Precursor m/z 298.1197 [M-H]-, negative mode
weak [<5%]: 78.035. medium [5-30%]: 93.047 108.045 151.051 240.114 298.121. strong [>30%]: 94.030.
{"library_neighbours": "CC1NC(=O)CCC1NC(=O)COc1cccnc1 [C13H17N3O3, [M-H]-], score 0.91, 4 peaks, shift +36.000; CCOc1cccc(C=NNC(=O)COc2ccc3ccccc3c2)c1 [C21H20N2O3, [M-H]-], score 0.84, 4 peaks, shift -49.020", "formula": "C16H17N3O3", "smiles": "O=C(COc1cccnc1)NC1CCOC1c1cccnc1", "name": "N-[(2R,3S)-2-(pyridin-3-yl)oxolan-3-yl]-2-(pyridin-3-yloxy)acetamide", "instrument": "Bruker timsTOF Pro 2", "collision_energy": "20/40/60 eV combined", "ccs": "170.4"}
